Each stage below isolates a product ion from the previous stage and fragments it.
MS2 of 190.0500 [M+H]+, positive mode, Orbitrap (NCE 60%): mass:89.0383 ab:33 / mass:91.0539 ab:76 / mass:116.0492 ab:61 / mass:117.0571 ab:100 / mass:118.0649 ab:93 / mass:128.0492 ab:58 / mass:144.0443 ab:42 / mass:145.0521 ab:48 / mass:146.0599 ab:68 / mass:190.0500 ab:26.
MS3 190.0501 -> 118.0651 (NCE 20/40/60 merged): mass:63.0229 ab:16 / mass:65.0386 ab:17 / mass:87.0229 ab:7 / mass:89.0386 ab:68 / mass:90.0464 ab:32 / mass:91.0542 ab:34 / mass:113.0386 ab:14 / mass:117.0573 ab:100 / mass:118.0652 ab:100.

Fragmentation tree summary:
C10H8NO3+ -(C2O3)-> C8H8N+
formula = C10H7NO3
smiles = O=C(O)c1ccc(O)c2ncccc12
